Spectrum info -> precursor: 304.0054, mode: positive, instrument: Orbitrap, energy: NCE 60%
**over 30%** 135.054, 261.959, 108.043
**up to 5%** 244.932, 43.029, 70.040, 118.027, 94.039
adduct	[M+H]+
neutral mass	302.9981
precursor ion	C8H11IN5+
formula	C8H10IN5
rdbe	6
smiles	n1c(I)c2c(N)ncnc2n1C(C)C
